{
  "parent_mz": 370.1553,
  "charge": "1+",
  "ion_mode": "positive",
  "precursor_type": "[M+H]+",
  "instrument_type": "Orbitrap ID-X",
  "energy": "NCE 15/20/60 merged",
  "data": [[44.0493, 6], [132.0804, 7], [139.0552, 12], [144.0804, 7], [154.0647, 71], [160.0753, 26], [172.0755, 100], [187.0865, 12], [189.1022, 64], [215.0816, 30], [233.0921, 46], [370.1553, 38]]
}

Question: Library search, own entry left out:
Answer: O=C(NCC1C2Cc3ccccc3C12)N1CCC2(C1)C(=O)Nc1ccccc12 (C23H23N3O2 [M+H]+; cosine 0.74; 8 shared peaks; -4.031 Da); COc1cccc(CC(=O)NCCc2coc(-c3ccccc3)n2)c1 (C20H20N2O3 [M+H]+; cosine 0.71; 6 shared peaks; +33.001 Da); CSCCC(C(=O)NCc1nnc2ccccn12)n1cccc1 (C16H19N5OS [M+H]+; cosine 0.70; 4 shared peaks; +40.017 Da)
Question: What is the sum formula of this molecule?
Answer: C20H20FN3O3
Question: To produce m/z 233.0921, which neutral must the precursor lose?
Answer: C8H8FN
Question: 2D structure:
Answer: COc1cc(F)cc(CNC(=O)N2CCC3(C2)C(=O)Nc2ccccc23)c1
